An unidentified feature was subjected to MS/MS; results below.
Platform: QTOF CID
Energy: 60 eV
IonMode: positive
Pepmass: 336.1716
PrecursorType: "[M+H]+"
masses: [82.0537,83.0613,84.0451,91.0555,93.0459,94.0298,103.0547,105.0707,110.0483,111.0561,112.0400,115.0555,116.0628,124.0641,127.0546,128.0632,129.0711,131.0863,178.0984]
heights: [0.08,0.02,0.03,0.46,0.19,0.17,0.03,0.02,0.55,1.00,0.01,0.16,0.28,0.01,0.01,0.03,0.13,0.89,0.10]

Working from [M+H]+: M = 336.1716 - 1.0073 = 335.1643 Da.
Tolerance 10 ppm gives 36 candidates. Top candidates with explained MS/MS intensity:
C17H22FN3O3 -0.6 ppm, 100%
C20H21N3O2 +2.8 ppm, 100%
C17H25N3O2S -7.2 ppm, 100%
Tie-break: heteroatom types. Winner C20H21N3O2 (+2.8 ppm, RDBE 12); runner-up C17H22FN3O3 needs more element kinds.
Product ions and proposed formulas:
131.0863 C10H11+, loss of C10H11N3O2
116.0628 C9H8+, loss of C11H14N3O2
111.0561 C5H7N2O+, loss of C15H15NO
110.0483 C5H6N2O+, loss of C15H16NO
94.0298 C5H4NO+, loss of C15H18N2O
93.0459 C5H5N2+, loss of C15H17NO2
91.0555 C7H7+, loss of C13H15N3O2; benzyl/tropylium
Annotation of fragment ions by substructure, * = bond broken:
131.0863 *Cc1ccc2c(c1)CCC2
116.0628 *c1ccc2c(c1)CCC2
111.0561 *Nc1ncccc1O*
110.0483 *Nc1ncccc1O*
Hit: N-[3-(3-cyanopropoxy)pyridin-2-yl]-2-(2,3-dihydro-1H-inden-5-yl)acetamide, C20H21N3O2, c1ccnc(NC(=O)Cc2ccc3c(c2)CCC3)c1OCCCC#N
